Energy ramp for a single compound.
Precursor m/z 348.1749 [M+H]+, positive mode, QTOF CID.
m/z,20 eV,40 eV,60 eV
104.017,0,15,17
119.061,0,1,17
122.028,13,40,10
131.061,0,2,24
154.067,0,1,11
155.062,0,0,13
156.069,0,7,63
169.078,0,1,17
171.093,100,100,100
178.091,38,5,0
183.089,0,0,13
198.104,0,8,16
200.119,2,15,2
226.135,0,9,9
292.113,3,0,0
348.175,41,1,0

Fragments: 200.119 C12H14N3+, 198.104 C12H12N3+, 178.091 C7H16NO2S+, 171.093 C11H11N2+, 169.078 C11H9N2+, 156.069 C10H8N2+, 154.067 C11H8N+, 122.028 C3H8NO2S+
Formula: C18H25N3O2S
Smiles: CC(C)(C)S(=O)(=O)CCN1CC=C(c2c[nH]c3ncccc23)CC1
